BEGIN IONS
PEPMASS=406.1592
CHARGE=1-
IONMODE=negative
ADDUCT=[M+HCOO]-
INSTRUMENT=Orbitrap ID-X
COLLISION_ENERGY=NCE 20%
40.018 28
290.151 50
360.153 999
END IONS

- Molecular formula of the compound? C16H22F3N3O3
- Sum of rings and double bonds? 6
- Which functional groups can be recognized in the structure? amide, alcohol, pyrazole, trifluoromethyl
- 2D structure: CC1Cc2c(C(=O)NC3CCC(O)(C(F)(F)F)CC3)n[nH]c2C(C)O1
